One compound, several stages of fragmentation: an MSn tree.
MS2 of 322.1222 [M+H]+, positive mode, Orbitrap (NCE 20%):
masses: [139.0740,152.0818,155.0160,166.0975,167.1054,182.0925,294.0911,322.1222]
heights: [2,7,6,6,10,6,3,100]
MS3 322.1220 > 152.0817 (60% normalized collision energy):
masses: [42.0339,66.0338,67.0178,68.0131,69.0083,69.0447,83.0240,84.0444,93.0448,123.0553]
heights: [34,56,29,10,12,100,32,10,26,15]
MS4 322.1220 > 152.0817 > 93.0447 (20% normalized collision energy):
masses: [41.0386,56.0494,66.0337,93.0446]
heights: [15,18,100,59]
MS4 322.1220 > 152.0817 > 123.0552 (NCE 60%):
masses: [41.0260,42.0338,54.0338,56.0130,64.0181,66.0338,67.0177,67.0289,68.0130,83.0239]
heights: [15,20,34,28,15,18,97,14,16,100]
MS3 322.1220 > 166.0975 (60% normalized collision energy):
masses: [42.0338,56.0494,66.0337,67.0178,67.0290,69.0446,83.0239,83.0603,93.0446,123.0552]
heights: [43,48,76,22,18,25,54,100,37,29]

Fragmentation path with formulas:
C15H20N3O3S+ -(C8H10O2S)-> C7H10N3O+ -(C2H5NO)-> C5H5N2+
C15H20N3O3S+ -(C8H10O2S)-> C7H10N3O+ -(CH3N)-> C6H7N2O+
C15H20N3O3S+ -(C7H8O2S)-> C8H12N3O+
{"formula": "C15H19N3O3S", "smiles": "CCN(c1nc(C)cc(OC)n1)S(=O)(=O)c1ccc(C)cc1", "name": "N-ethyl-N-(4-methoxy-6-methylpyrimidin-2-yl)-4-methylbenzenesulfonamide"}
